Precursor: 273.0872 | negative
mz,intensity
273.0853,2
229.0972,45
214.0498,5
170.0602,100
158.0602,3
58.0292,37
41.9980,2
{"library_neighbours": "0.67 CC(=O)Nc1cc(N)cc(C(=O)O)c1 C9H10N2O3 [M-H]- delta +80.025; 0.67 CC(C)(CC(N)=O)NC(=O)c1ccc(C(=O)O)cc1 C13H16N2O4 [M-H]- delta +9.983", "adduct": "[M-H]-", "formula": "C14H14N2O4", "smiles": "CC(=O)NC(Cc1cc(=O)[nH]c2ccccc12)C(=O)O", "instrument": "Orbitrap ID-X", "collision_energy": "NCE 20%"}
